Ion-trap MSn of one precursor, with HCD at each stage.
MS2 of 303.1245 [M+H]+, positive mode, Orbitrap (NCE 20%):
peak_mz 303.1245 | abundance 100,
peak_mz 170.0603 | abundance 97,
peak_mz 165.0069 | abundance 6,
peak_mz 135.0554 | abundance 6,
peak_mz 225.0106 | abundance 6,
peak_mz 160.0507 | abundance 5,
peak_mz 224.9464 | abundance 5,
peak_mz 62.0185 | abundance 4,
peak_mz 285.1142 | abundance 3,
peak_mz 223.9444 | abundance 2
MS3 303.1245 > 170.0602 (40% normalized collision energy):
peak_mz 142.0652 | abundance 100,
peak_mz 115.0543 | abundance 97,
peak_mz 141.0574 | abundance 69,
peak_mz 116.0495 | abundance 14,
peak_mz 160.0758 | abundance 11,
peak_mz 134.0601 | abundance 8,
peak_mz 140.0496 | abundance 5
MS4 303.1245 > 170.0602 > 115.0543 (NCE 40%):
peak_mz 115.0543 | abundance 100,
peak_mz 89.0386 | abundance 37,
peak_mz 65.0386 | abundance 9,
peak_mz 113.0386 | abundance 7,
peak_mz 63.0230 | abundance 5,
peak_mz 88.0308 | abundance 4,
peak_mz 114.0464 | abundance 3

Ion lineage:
C18H15N4O+ -(C7H7N3)-> C11H8NO+ -(C2HNO)-> C9H7+
- Provide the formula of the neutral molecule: C18H14N4O
- Structural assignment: O=C(Nc1nc2ccccc2[nH]1)c1cccc(-n2cccc2)c1
- Which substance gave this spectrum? MKI-1
